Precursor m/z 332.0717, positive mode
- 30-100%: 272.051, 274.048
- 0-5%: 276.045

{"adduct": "[M+H]+", "candidate_formulas": "C14H18ClNO4S (-0.3 ppm), C11H20F2NO2PS2 (+0.9 ppm), C13H10FN7OS (-2.2 ppm), C15H14ClN5S (-4.3 ppm); 79 CHNOPSFCl formulas within 10 ppm", "formula": "C14H18ClNO4S", "neutral_losses": "C2H4O2 (acetic acid) to 272.051", "groups": "carboxylic acid, sulfonamide, benzene ring, piperidine, aryl chloride", "smiles": "Cc1ccc(Cl)c(S(=O)(=O)N2CCCCC2CC(=O)O)c1", "instrument": "Bruker timsTOF Pro 2", "collision_energy": "20 eV", "ccs": "164.4"}
